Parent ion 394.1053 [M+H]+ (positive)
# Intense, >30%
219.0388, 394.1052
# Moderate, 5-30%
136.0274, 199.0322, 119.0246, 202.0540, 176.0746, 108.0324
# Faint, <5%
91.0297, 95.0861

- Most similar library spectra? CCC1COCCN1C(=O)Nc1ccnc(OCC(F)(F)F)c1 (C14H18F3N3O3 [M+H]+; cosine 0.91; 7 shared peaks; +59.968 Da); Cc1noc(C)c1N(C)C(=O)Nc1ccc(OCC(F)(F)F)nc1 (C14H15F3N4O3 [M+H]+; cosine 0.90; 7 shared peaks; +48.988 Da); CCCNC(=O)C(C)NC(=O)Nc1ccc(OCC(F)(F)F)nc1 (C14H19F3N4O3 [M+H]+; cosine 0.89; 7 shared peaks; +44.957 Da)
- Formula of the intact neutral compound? C15H18F3N3O4S
- What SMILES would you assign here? O=C(Nc1ccc(OCC(F)(F)F)nc1)N1CCC2CCC(C1)S2(=O)=O
- Instrument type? Bruker timsTOF Pro 2
- Which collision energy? 20/40/60 eV combined
- Collision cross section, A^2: 188.7
